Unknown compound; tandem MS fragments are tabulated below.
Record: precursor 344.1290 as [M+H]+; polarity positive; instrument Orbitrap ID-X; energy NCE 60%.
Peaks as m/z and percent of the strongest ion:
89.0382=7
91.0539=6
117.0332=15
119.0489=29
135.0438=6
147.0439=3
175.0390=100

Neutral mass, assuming [M+H]+: 344.1290 - 1.0073 = 343.1217 Da.
Q: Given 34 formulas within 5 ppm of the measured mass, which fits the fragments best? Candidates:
C19H18FNO4 -0.8 ppm, 100%
C22H17NO3 +2.6 ppm, 100%
C12H15F2N7O3 +3.7 ppm, 100%
C16H19F2NO5 -4.1 ppm, 100%
C14H21N3O5S +4.5 ppm, 100%
Coverage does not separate C19H18FNO4 from C22H17NO3; the formula is C19H18FNO4 (-0.8 ppm, RDBE 11).
Fragment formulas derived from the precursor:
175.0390 C10H7O3+, loss of C9H12FNO
147.0439 C9H7O2+, loss of C10H12FNO2
135.0438 C8H7O2+, loss of C11H12FNO2
119.0489 C8H7O+, loss of C11H12FNO3
117.0332 C8H5O+, loss of C11H14FNO3
91.0539 C7H7+, loss of C12H12FNO4; benzyl/tropylium
89.0382 C7H5+, loss of C12H14FNO4
Substructure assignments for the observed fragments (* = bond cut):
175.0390 *C(=O)c1cc2cccc(OC)c2o1
147.0439 *c1cc2cccc(OC)c2o1
135.0438 *Oc1cccc2cc(*)oc12
119.0489 *c1cccc(C(*)OC)c1
Spectrum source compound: COc1cccc2cc(C(=O)NCC(OC)c3cccc(F)c3)oc12, C19H18FNO4.
A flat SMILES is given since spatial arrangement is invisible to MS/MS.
